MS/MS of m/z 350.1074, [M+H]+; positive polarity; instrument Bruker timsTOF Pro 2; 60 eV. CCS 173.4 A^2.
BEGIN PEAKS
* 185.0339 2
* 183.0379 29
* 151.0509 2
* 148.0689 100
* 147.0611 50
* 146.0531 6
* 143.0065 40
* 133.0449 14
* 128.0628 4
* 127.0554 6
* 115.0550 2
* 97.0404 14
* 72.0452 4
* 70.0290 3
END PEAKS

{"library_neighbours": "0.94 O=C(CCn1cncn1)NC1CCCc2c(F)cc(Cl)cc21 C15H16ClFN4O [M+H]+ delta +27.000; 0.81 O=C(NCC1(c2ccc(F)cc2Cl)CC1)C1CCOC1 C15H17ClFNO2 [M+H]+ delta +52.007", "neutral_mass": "349.0993", "formula": "C17H17ClFN3O2", "smiles": "O=C(CCn1cnccc1=O)NC1CCCc2c(F)cc(Cl)cc21"}
